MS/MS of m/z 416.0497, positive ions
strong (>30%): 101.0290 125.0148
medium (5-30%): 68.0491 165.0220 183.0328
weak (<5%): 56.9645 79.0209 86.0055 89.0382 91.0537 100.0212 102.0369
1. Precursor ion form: [M+H]+
2. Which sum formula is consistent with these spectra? C16H18ClN3O4S2
3. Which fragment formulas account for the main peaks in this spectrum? 125.0148 C7H6Cl+, 101.0290 C4H7NS+, 68.0491 C4H6N+
4. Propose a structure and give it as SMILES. O(C)C(=O)c1cn(Cc2ccc(Cl)cc2)nc1S(=O)(=O)N1CCSCC1
5. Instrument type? Orbitrap ID-X
6. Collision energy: NCE 60
